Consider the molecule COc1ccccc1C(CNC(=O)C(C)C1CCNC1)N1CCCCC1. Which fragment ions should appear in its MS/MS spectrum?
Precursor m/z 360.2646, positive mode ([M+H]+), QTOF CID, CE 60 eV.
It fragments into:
strong (>30%): 135.081 [C9H11O+] 126.092 [C7H12NO+] 118.066 [C8H8N+] 105.071 [C8H9+] 98.097 [C6H12N+] 83.050 [C5H7O+] 68.050 [C4H6N+]
medium (5-30%): 150.092 [C9H12NO+]
CCS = 189.8
